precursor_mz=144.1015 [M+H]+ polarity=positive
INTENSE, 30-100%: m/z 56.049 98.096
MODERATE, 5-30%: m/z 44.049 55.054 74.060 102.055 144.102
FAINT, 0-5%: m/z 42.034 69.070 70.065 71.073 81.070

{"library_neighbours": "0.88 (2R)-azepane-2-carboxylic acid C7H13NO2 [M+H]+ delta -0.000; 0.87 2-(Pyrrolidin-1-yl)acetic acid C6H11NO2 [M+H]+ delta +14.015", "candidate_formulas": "C7H13NO2 (-2.8 ppm)", "formula": "C7H13NO2", "neutral_losses": "CH2O2 (formic acid (or H2O + CO)) to 98.096", "smiles": "CC1CN(C(C)C(=O)O)C1", "name": "2-(3-methylazetidin-1-yl)propanoic acid", "instrument": "Orbitrap ID-X", "collision_energy": "NCE 30%"}
